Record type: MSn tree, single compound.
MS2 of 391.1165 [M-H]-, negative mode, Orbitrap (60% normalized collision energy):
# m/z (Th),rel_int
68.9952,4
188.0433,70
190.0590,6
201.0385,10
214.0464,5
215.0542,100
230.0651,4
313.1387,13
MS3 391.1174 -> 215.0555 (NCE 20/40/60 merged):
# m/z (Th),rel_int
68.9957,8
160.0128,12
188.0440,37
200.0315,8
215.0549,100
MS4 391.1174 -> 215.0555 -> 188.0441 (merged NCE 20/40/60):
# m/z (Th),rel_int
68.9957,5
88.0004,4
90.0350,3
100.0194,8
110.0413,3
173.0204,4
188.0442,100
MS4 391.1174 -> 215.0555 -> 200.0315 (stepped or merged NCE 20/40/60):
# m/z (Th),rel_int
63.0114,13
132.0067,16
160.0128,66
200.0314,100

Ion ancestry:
C14H18F3N6O2S- -(C6H12N2O2S)-> C8H6F3N4- -(CHN)-> C7H5F3N3-
C14H18F3N6O2S- -(C6H12N2O2S)-> C8H6F3N4- -(CH3)-> C7H3F3N4-
State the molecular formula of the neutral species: C14H19F3N6O2S. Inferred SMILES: O=S(C)(=O)N1CCCC1CNc1nn2c(C(F)(F)F)nnc2c(C)c1C.
